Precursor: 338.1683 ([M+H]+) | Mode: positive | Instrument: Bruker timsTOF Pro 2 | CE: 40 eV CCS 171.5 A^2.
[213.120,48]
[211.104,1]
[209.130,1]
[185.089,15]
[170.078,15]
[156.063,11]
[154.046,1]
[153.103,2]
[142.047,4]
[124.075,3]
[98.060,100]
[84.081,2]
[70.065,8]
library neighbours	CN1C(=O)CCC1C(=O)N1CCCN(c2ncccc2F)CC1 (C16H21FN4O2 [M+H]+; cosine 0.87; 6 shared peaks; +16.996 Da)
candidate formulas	C15H26F2NO3P (-2.4 ppm), C17H21F2N3O2 (+2.5 ppm), C16H26ClF2NO2 (-2.9 ppm), C12H22ClF2N7 (+5.0 ppm), C10H24N7O4P (-5.1 ppm); 36 CHNOPSFCl formulas within 10 ppm
formula	C17H21F2N3O2
fragments	213.120 C11H15F2N2+; 170.078 C9H10F2N+; 98.060 C5H8NO+
groups	amide; lactam; aniline nitrogen; benzene ring; aryl fluoride
smiles	O=C1CCCC(C(=O)N2CCCN(c3cccc(F)c3F)CC2)N1
name	6-[4-(2,3-difluorophenyl)-1,4-diazepane-1-carbonyl]piperidin-2-one
